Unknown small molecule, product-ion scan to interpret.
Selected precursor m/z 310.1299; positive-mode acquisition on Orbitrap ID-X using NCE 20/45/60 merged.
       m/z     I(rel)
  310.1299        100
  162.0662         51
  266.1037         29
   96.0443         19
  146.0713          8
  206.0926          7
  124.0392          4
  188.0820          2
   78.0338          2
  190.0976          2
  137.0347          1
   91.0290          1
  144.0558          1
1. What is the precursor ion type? [M+H]+
2. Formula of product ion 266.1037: C14H12N5O+
3. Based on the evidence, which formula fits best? C16H15N5O2
4. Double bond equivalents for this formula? 12
5. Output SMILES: c1ccc(-c2nc(-c3ccnc(N4CCOCC4)c3)no2)nc1
6. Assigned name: 4-{4-[5-(PYRIDIN-2-YL)-1,2,4-OXADIAZOL-3-YL]PYRIDIN-2-YL}MORPHOLINE
